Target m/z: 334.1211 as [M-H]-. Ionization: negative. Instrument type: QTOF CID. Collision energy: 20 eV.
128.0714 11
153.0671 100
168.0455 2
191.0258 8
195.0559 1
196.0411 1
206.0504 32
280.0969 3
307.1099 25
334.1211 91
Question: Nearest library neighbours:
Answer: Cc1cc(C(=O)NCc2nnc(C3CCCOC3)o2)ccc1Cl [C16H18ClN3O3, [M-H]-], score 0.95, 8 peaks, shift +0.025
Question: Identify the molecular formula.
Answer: C16H18FN3O4
Question: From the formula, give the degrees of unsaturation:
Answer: 9
Question: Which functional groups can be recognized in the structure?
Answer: amide; methoxy; benzene ring; aryl fluoride
Question: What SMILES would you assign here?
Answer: COc1ccc(C(=O)NCc2nnc(C3CCCOC3)o2)cc1F
Question: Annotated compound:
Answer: 3-fluoro-4-methoxy-N-{[5-(oxan-3-yl)-1,3,4-oxadiazol-2-yl]methyl}benzamide
